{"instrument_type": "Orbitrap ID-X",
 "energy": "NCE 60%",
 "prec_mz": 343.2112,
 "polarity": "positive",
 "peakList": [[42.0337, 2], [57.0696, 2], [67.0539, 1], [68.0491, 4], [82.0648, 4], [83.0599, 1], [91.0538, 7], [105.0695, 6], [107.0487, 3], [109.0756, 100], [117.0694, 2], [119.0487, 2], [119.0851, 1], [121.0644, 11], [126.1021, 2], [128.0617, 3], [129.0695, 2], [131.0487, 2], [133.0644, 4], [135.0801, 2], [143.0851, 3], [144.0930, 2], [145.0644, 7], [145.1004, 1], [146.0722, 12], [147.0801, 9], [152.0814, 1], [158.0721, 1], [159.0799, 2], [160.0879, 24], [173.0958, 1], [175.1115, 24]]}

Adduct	[M+H]+
Neutral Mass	342.2056
Fragments	175.1115 C12H15O+; 121.0644 C8H9O+; 109.0756 C6H9N2+
Diagnostic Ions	91.0538 = benzyl/tropylium
Formula	C19H26N4O2
Smiles	COc1cccc2c1CCCC(NC(=O)NCCc1cnn(C)c1)C2
